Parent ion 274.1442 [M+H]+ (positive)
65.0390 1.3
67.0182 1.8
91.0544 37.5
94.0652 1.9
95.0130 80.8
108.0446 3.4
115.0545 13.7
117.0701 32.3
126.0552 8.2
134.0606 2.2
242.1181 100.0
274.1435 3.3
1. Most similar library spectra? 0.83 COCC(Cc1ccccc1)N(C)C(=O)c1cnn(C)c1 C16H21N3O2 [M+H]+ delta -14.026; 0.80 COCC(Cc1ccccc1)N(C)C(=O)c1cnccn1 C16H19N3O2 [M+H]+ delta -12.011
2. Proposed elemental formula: C16H19NO3
3. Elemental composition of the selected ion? C16H20NO3+
4. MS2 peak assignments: 242.1181 C15H16NO2+, 126.0552 C6H8NO2+, 117.0701 C9H9+, 115.0545 C9H7+, 108.0446 C6H6NO+, 95.0130 C5H3O2+, 91.0544 C7H7+
5. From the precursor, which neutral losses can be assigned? CH4O (methanol) to 242.1181
6. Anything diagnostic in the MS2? 91.0544 = benzyl/tropylium
7. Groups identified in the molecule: amide, methoxy, benzene ring, furan
8. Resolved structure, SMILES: CN(C(=O)c1ccoc1)C(COC)Cc1ccccc1
9. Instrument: Bruker timsTOF Pro 2
10. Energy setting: stepped 20/40/60 eV
11. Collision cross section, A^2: 158.1
